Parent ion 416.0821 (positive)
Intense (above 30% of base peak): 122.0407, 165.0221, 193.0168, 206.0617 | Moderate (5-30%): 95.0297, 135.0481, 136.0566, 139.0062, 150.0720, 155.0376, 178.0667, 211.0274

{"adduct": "[M+H]+", "formula": "C20H15ClFN3O4", "smiles": "O=C(OCc1cc(=O)n2cc(Cl)ccc2n1)C1CCN(c2ccc(F)cc2)C1=O", "instrument": "Bruker timsTOF Pro 2", "collision_energy": "60 eV", "ccs": "193.0"}
